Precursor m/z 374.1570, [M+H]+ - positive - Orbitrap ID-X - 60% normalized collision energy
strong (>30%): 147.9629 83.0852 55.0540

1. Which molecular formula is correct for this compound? C16H27N3O3S2
2. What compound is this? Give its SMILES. CCCCC1CCC(C(=O)Nc2nnc(S(=O)(=O)CCC)s2)CC1
